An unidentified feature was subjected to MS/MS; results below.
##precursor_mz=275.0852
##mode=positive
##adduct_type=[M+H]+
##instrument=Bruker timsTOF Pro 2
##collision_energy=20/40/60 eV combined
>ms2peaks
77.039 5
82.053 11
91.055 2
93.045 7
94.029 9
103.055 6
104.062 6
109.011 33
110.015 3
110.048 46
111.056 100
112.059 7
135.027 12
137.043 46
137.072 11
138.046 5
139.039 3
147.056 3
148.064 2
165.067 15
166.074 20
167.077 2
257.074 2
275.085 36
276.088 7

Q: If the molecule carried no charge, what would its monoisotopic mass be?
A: 274.0776
Q: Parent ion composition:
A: C14H15N2O2S+
Q: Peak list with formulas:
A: 137.043 C8H9S+; 111.056 C5H7N2O+; 110.048 C5H6N2O+
Q: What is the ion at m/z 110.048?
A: C5H6N2O+
Q: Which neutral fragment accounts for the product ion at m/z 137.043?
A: C6H6N2O2
Q: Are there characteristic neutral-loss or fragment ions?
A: 77.039 = phenyl
Q: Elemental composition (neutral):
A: C14H14N2O2S
Q: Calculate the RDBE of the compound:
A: 9
Q: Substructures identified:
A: amide; phenol; thioether; benzene ring; pyridine
Q: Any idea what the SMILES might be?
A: CC(Sc1ccccc1)C(=O)Nc1ncccc1O
